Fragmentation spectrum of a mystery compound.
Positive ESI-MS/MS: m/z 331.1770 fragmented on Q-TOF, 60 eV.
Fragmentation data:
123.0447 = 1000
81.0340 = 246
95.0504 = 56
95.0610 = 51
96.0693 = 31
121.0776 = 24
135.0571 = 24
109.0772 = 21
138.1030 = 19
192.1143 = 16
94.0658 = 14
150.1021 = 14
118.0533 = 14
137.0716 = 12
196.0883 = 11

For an [M+H]+ ion, the uncharged species has mass 331.1770 - 1.0073 = 330.1697 Da.
Even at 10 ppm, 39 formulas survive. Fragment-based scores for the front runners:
C17H22N4O3 +1.6 ppm, 100%
C11H23N8O2P +4.7 ppm, 100%
C15H19FN8 -5.9 ppm, 99%
C10H19FN10O2 +6.3 ppm, 100%
While C17H22N4O3 and C11H23N8O2P explain an equal share of the peaks, the assignment goes to C17H22N4O3 (+1.6 ppm, RDBE 9).
The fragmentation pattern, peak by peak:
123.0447 C7H7O2+, loss of C10H16N4O
96.0693 C5H8N2+, loss of C12H15N2O3
95.0610 C5H7N2+, loss of C12H16N2O3
95.0504 C6H7O+, loss of C11H16N4O2
81.0340 C5H5O+, loss of C12H18N4O2
It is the C17H22N4O3 compound drawn as Cc1cc(C(=O)NC2CCC(=O)N(C)C2c2ccnn2C)c(C)o1.
